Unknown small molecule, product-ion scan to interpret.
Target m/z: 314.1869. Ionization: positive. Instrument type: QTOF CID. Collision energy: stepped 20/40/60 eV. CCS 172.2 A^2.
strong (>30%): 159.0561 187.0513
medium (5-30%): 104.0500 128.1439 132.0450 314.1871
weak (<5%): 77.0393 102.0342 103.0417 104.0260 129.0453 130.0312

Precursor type [M+H]+; M(neutral) = 314.1869 - 1.0073 = 313.1796 Da.
Candidate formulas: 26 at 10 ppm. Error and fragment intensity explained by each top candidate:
C10H25ClFN7O +1.0 ppm, 32%
C9H25FN7O2P +1.6 ppm, 82%
C18H23N3O2 +1.9 ppm, 98%
C13H24ClN7 +4.6 ppm, 62%
Given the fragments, C18H23N3O2 is the most plausible formula (+1.9 ppm; RDBE 9).
Here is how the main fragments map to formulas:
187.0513 C10H7N2O2+, loss of C8H17N
159.0561 C9H7N2O+, loss of C9H17NO
130.0312 C8H4NO+, loss of C10H20N2O
128.1439 C8H18N+, loss of C10H6N2O2
104.0500 C7H6N+, loss of C11H18N2O2
Substructure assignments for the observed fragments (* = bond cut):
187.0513 *C(=O)Cn1ncc2ccccc2c1=O
159.0561 *Cn1ncc2ccccc2c1=O
128.1439 *N1CCCC(CC)CC1
Pretty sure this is CCC1CCCN(C(=O)Cn2ncc3ccccc3c2=O)CC1 - formula checks out as C18H23N3O2.
